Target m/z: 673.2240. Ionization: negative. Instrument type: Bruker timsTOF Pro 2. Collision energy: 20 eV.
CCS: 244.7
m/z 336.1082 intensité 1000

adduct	[2M-H]-
neutral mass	337.1150
formula	C15H14F3N5O
fragments	336.1082 C15H13F3N5O-
